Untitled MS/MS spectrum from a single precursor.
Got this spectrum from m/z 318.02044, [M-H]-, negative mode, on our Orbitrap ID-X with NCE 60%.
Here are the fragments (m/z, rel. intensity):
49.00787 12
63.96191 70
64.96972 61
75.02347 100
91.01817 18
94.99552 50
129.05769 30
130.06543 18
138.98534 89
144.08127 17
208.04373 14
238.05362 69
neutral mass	319.0281
formula	C12H14ClNO5S
groups	carboxylic acid; sulfonamide; benzene ring; aryl chloride
smiles	CC1(CNS(=O)(=O)c2ccc(C(=O)O)c(Cl)c2)COC1
